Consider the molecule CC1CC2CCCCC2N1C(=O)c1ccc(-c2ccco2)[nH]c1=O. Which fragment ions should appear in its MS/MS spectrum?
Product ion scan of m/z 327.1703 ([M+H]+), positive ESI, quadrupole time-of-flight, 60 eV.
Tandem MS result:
strong (>30%): 188.0350 [C10H6NO3+] 105.0343 [C7H5O+] 104.0504 [C7H6N+] 132.0452 [C8H6NO+]
medium (5-30%): 77.0390 [C6H5+] 120.0088 [C6H2NO2+] 89.0388 160.0403 [C9H6NO2+] 117.0343 95.0138
weak (<5%): 81.0700 [C6H9+] 133.0296 78.0343 [C5H4N+] 94.0294 [C5H4NO+] 140.1442 [C9H18N+] 139.0566
Ion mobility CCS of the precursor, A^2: 177.9
